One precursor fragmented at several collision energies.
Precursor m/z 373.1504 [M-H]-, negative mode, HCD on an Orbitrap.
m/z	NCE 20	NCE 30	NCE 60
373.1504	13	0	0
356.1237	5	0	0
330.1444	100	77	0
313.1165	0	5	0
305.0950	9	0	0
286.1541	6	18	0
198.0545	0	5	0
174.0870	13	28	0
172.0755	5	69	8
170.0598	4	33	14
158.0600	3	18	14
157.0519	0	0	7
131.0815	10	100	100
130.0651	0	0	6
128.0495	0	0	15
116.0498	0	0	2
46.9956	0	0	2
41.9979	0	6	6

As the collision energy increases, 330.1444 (C17H20N3O4-) gives way to 131.0815 (C5H11N2O2-) as the dominant ion.
1. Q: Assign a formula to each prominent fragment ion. 330.1444 C17H20N3O4-; 286.1541 C16H20N3O2-; 174.0870 C6H12N3O3-; 131.0815 C5H11N2O2-; 128.0495 C9H6N-
2. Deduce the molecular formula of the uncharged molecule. C18H22N4O5
3. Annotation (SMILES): CC(=O)c1cn(CC(=O)NC(CCCNC(N)=O)C(=O)O)c2ccccc12
